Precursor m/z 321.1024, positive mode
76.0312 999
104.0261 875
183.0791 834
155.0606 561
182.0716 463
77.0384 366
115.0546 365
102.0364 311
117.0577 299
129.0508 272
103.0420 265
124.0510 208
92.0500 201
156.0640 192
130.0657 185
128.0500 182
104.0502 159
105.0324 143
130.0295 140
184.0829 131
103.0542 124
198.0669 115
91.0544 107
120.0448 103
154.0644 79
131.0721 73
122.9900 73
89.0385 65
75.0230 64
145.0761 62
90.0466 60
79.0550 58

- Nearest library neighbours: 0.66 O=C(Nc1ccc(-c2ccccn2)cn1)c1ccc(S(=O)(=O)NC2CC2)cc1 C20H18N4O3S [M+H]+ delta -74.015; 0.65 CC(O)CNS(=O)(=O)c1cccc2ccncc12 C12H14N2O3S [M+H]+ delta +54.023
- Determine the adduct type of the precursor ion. [M+H]+
- Formula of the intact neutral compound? C14H16N4O3S
- Annotate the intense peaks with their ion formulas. 198.0669 C11H8N3O+; 182.0716 C11H8N3+; 124.0510 C5H6N3O+; 120.0448 C7H6NO+; 104.0502 C7H6N+; 103.0420 C7H5N+; 92.0500 C6H6N+; 76.0312 C6H4+
- Number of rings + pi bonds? 9
- Functional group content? amide, sulfonamide, benzene ring, pyrazole
- SMILES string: Cc1c[nH]nc1NC(=O)c1cccc(S(=O)(=O)NC2CC2)c1
- Which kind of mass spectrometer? Bruker timsTOF Pro 2
- Collision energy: 60 eV
- CCS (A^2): 180.7
